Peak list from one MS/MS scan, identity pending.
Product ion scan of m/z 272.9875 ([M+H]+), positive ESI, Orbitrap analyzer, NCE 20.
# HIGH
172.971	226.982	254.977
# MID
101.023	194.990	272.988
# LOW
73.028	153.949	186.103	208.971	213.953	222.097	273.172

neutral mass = 271.9797
fragments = 254.977 C9H8BrN2O2+; 226.982 C8H8BrN2O+; 208.971 C8H6BrN2+; 172.971 C5H6BrN2+; 101.023 C4H5O3+
formula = C9H9BrN2O3
class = Organonitrogen compounds / N-arylamides
smiles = O=C(O)CCC(=O)Nc1ccc(Br)cn1
name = Bikinin
